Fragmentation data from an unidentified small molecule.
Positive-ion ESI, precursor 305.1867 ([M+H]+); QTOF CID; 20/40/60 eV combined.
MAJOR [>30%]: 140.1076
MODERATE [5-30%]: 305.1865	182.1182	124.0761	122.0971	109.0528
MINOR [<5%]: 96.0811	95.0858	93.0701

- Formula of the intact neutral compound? C17H24N2O3
- Canonical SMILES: C1CC(CCC(=O)Nc2ccccc2OC)CCN1C(C)=O
